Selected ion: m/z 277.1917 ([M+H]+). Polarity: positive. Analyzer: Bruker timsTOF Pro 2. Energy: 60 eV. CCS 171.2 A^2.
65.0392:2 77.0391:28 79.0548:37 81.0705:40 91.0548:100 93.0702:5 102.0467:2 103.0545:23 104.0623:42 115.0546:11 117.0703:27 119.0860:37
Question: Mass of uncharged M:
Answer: 276.1838
Question: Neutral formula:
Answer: C16H24N2O2
Question: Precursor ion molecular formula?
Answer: C16H25N2O2+
Question: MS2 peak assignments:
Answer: 119.0860 C9H11+, 117.0703 C9H9+, 104.0623 C8H8+, 103.0545 C8H7+, 91.0548 C7H7+, 81.0705 C6H9+, 79.0548 C6H7+, 77.0391 C6H5+
Question: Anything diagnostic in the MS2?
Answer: 91.0548 = benzyl/tropylium; 77.0391 = phenyl
Question: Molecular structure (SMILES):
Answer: CCc1ccc(CNC(=O)NC2CCC(CO)C2)cc1
